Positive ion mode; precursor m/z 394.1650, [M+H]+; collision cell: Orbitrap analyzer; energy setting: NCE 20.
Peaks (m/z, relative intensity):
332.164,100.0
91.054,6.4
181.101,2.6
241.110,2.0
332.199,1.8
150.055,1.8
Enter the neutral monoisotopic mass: 393.1576. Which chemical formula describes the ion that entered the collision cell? C23H24NO5+. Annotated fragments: 332.164 C22H22NO2+, 91.054 C7H7+. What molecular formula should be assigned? C23H23NO5. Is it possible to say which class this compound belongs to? Organic acids and derivatives > Carboxylic acids and derivatives > Amino acids, peptides, and analogues. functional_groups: carboxylic acid, alcohol, primary amine, benzene ring. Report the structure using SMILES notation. NC(C(=O)O)C(O)c1ccc(OCc2ccccc2)c(OCc2ccccc2)c1.
